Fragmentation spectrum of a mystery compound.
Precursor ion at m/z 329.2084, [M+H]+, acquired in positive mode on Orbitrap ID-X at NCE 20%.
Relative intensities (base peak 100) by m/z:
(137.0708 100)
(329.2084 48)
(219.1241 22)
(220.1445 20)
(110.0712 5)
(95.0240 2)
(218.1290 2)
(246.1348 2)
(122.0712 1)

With [M+H]+ as the ion type, we get M = 329.2084 - 1.0073 = 328.2011.
5 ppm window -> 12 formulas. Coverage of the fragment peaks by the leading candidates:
C17H24N6O -0.1 ppm, 100%
C9H26ClFN10 -1.0 ppm, 96%
C14H25FN6O2 -3.6 ppm, 83%
C16H28N2O5 +4.0 ppm, 67%
Taking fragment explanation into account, C17H24N6O ranks highest (-0.1 ppm; RDBE 9).
Peak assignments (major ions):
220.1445 C12H18N3O+, loss of C5H7N3
219.1241 C11H15N4O+, loss of C6H10N2
137.0708 C7H9N2O+, loss of C10H16N4
110.0712 C5H8N3+, loss of C12H17N3O
Parts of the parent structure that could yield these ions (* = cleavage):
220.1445 *C1CCN(C(=O)c2cnn(C(C)C)c2)CC1
219.1241 *C(=O)N1CCC(N(C)c2cccnn2)CC1
137.0708 *C(=O)c1cnn(C(C)C)c1
110.0712 *N(C)c1cccnn1
Assigned: N-methyl-N-{1-[1-(propan-2-yl)-1H-pyrazole-4-carbonyl]piperidin-4-yl}pyridazin-3-amine / C17H24N6O / CC(C)n1cc(C(=O)N2CCC(N(C)c3cccnn3)CC2)cn1
